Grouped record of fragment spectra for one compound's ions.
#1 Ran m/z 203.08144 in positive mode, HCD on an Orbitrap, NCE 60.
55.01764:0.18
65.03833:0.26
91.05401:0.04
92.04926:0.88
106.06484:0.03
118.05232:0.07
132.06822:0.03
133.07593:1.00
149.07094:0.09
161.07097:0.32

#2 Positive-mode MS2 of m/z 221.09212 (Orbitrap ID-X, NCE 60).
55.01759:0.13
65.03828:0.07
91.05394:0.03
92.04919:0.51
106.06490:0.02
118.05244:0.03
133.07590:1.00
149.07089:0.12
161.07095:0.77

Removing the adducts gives 220.0847 from 203.08144 as [M+H-H2O]+, 220.0848 from 221.09212 as [M+H]+.
1. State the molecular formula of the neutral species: C11H12N2O3
2. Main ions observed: from the [M+H]+ precursor, 161.07095 C9H9N2O+; 149.07089 C8H9N2O+; 133.07590 C8H9N2+; 55.01759 C3H3O+
3. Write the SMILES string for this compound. n1(CCC(=O)O)c(=O)n(C)c2ccccc21
